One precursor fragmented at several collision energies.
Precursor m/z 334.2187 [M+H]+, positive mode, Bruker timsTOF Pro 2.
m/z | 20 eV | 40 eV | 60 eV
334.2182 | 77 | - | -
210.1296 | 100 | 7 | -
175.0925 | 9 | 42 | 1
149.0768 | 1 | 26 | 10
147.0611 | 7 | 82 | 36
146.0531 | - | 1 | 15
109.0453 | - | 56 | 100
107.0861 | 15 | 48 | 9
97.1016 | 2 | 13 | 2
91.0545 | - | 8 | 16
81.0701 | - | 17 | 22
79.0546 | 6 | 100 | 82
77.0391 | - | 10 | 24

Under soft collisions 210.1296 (C12H17FNO+) leads; under hard collisions 109.0453 (C7H6F+) leads.
Which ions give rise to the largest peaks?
210.1296 C12H17FNO+, 175.0925 C12H12F+, 149.0768 C10H10F+, 147.0611 C10H8F+, 146.0531 C10H7F+, 109.0453 C7H6F+, 97.1016 C7H13+, 91.0545 C7H7+
What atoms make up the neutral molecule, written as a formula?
C20H28FNO2
Which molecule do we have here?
3-cyclopentyl-N-{[4-(3-fluorophenyl)oxan-4-yl]methyl}propanamide
Can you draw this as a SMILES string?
C1CCC(CCC(=O)NCC2(c3cccc(F)c3)CCOCC2)C1
